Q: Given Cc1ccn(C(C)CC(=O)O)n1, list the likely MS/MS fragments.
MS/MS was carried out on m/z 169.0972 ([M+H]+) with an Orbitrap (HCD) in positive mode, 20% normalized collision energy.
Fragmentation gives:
tall: 69.0331 [C4H5O+]; 83.0600 [C4H7N2+]; 151.0863 [C8H11N2O+]; 169.0969 [C8H13N2O2+] | medium: 87.0437 [C4H7O2+]; 109.0757 [C6H9N2+] | short: 43.0177 [C2H3O+]
